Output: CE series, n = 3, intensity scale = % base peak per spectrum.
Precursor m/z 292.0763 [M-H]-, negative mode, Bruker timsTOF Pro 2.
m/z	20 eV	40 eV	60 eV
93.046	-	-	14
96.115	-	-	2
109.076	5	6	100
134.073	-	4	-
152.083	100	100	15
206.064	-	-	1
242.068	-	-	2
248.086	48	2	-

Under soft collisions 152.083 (C7H10N3O-) leads; under hard collisions 109.076 (C6H9N2-) leads.
Q: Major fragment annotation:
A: 248.086 C12H14N3OS-, 152.083 C7H10N3O-, 109.076 C6H9N2-, 93.046 C5H5N2-
Q: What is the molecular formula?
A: C13H15N3O3S
Q: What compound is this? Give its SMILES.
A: CCCc1cc(C(=O)NCc2ccc(C(=O)O)s2)[nH]n1
